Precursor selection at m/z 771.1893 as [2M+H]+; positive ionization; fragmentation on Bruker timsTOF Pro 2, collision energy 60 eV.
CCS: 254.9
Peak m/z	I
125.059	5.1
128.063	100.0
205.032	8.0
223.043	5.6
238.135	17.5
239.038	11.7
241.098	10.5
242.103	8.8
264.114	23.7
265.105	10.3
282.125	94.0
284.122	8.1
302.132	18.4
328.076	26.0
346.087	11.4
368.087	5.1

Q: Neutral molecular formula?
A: C16H17F2N3O4S
Q: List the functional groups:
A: carboxylic acid, sulfonamide, benzene ring, pyrazole
Q: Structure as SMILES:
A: Cc1[nH]nc(C(F)F)c1NS(=O)(=O)c1cc(C(=O)O)cc2c1CCCC2
Q: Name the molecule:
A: 4-{[3-(difluoromethyl)-5-methyl-1H-pyrazol-4-yl]sulfamoyl}-5,6,7,8-tetrahydronaphthalene-2-carboxylic acid
